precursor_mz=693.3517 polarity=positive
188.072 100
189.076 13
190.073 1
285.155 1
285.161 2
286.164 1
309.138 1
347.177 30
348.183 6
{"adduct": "[2M+H]+", "formula": "C19H26N2O2S", "precursor_ion": "C38H53N4O4S2+", "smiles": "CCSC1CCC(N(C)C(=O)c2ccc(N3CCCC3=O)cc2)C1", "instrument": "Bruker timsTOF Pro 2", "collision_energy": "40 eV", "ccs": "276.2"}
